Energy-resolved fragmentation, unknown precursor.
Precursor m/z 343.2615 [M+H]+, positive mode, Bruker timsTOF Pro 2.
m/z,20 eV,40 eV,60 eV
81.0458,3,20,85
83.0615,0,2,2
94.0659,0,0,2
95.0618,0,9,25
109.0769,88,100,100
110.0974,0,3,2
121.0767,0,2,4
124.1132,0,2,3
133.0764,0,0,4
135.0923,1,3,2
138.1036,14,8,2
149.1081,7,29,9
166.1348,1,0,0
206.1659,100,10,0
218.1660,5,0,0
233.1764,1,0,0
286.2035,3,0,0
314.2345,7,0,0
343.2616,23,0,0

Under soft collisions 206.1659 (C12H20N3+) leads; under hard collisions 109.0769 (C6H9N2+) leads.
{"fragments": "206.1659 C12H20N3+; 149.1081 C9H13N2+; 138.1036 C7H12N3+; 109.0769 C6H9N2+; 95.0618 C5H7N2+; 81.0458 C4H5N2+", "formula": "C19H30N6", "smiles": "Cn1nccc1C1C(CNCc2cnn(CC)c2)CCCN1C1CC1"}
